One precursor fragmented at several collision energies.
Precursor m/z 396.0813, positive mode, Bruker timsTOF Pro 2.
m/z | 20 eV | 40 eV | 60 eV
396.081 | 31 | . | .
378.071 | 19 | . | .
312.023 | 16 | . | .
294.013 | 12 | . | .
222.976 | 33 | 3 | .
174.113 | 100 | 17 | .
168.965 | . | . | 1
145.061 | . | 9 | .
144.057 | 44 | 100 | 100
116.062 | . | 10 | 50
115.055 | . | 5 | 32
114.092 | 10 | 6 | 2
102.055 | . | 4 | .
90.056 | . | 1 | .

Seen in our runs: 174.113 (C8H16NO3+) tops the low-energy scan, 144.057 (C10H8O+) tops the high-energy scan.
Question: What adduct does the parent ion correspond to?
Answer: [M+H]+
Question: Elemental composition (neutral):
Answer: C18H22BrNO4
Question: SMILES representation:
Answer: O=C(O)CCN(C(=O)C1CC1c1cccc(Br)c1)C1CCOCC1
